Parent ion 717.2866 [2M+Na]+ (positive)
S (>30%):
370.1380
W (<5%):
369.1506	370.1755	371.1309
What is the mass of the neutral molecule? 347.1481. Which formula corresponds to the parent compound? C17H21N3O5. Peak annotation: 370.1380 C17H21N3NaO5+. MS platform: Bruker timsTOF Pro 2. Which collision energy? 20 eV. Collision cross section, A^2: 244.2.
